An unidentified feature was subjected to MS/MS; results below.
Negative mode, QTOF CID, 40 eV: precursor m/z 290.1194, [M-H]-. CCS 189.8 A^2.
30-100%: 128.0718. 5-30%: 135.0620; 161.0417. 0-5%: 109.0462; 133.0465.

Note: [M-H]- assumed; M = 290.1194 + 1.0073 = 291.1267 Da.
My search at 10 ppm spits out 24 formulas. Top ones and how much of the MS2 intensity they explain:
C16H18FNO3 -1.4 ppm, 100%
C9H15F2N7O2 +3.9 ppm, 100%
C12H14FN7O +7.9 ppm, 100%
Coverage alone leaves C16H18FNO3 and C9H15F2N7O2 tied. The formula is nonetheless C16H18FNO3 (-1.4 ppm, RDBE 8).
Annotated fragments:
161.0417 C10H6FO-, loss of C6H11NO2
135.0620 C9H8F-, loss of C7H9NO3
128.0718 C6H10NO2-, loss of C10H7FO
Possible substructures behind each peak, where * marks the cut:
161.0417 *C(=O)CC=Cc1cccc(F)c1
135.0620 *CC=Cc1cccc(F)c1
128.0718 *N1CCC(C(=O)O)CC1
The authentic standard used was 1-[4-(3-fluorophenyl)but-3-enoyl]piperidine-4-carboxylic acid, C16H18FNO3, SMILES O=C(O)C1CCN(C(=O)CC=Cc2cccc(F)c2)CC1.
